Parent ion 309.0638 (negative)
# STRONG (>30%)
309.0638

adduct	[M-H]-
formula	C10H13F3N4O2S
smiles	O=C(Nc1nnc(C(F)(F)F)s1)N1CCC(CO)CC1
instrument	Orbitrap ID-X
collision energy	20% (normalized)
